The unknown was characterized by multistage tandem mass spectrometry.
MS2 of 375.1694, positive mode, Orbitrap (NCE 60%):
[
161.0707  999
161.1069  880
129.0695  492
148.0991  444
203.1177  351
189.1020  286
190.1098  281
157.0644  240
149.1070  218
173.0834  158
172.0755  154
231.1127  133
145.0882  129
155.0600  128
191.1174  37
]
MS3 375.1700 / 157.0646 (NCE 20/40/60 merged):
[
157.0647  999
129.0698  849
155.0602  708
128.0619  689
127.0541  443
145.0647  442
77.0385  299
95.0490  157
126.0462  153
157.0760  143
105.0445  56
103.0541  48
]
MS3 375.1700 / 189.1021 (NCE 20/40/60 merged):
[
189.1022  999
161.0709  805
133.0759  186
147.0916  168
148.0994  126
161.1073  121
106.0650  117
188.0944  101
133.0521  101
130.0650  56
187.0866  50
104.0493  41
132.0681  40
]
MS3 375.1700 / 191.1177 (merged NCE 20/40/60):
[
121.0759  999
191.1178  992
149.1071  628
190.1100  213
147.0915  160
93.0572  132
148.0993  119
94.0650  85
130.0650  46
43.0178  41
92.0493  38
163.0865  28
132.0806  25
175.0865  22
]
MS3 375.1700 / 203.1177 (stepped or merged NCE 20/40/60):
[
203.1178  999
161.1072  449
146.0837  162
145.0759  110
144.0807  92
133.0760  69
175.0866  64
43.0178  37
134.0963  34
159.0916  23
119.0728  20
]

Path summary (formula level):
C23H23N2O3+, minus C12H14N2O2 gives C11H9O+
C23H23N2O3+, minus C12H10O2 gives C11H13N2O+
C23H23N2O3+, minus C12H8O2 gives C11H15N2O+
C23H23N2O3+, minus C11H8O2 gives C12H15N2O+
adduct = [M+H]+
formula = C23H22N2O3
smiles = C(Oc1ccc2ccccc2c1)C(=O)Nc1ccc2c(c1)N(C(C)=O)CCC2
